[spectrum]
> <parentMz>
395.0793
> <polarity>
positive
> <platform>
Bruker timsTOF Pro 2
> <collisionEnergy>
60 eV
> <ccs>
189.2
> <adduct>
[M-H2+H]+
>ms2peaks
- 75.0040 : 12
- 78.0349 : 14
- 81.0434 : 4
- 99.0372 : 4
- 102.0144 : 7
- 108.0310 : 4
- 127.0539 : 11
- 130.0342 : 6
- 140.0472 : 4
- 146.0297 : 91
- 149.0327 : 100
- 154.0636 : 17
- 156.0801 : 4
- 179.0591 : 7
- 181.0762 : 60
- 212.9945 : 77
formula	C17H15F3N4O2S
smiles	C1(c2ccc(C#N)cc2)=CCN(S(=O)(=O)c2cn(C)nc2C(F)(F)F)CC1
name	4-(1-{[1-methyl-3-(trifluoromethyl)-1H-pyrazol-4-yl]sulfonyl}-1,2,3,6-tetrahydropyridin-4-yl)benzonitrile
